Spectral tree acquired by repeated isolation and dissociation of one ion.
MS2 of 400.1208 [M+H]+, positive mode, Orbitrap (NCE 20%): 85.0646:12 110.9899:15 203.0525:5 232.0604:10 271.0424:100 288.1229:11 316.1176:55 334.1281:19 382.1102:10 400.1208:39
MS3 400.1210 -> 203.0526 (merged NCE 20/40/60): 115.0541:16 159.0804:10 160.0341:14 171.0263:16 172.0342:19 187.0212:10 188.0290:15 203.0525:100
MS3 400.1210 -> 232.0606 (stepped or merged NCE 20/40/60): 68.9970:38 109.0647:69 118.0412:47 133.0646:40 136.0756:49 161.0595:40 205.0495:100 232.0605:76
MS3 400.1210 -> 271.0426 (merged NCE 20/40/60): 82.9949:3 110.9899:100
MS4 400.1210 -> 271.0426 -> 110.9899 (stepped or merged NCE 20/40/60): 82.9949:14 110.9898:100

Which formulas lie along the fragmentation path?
C21H22NO5S+ -(C9H12OS)-> C12H10NO4+
C21H22NO5S+ -(C6H11NO2)-> C15H11O3S+ -(C10H8O2)-> C5H3OS+
FORMULA	C21H21NO5S
NAME	4-hydroxy-2-(3-methoxyphenyl)-1-(oxolan-2-ylmethyl)-3-(thiophene-2-carbonyl)-2H-pyrrol-5-one
SMILES	COc1cccc(C2C(C(=O)c3cccs3)=C(O)C(=O)N2CC2CCCO2)c1
